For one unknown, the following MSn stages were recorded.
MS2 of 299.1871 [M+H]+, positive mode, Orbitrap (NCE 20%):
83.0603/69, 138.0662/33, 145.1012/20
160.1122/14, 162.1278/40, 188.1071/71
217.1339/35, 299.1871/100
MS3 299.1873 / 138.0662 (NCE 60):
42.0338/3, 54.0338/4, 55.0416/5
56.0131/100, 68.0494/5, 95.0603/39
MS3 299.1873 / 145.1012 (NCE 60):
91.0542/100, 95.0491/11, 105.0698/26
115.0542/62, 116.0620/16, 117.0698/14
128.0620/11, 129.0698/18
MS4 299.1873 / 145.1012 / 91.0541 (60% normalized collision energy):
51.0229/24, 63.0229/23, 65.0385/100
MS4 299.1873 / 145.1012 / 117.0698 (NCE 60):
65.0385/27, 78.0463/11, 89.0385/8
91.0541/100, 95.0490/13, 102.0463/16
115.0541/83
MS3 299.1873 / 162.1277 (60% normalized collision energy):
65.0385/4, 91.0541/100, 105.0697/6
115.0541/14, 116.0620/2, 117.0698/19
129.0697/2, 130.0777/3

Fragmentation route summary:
C17H23N4O+, minus C11H15N gives C6H8N3O+
C17H23N4O+, minus C6H10N4O gives C11H13+, minus C4H6 gives C7H7+
C17H23N4O+, minus C6H10N4O gives C11H13+, minus C2H4 gives C9H9+
C17H23N4O+, minus C6H7N3O gives C11H16N+
FORMULA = C17H22N4O
SMILES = Cn1nccc1CNC(=O)N1CCC(Cc2ccccc2)C1
